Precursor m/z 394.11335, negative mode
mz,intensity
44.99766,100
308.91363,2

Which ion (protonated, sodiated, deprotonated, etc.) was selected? [M+HCOO]-. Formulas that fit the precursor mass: C16H14F3N5O (+0.3 ppm), C12H19F4NO6 (+0.9 ppm), C10H16FN7O6 (+1.5 ppm), C12H16N9O2P (-3.8 ppm); 41 CHNOPSFCl formulas within 5 ppm. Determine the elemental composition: C16H14F3N5O. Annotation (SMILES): Cc1cc(N2CC(Oc3ccnc(C(F)(F)F)c3)C2)n2nccc2n1. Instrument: Orbitrap ID-X. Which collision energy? NCE 15.
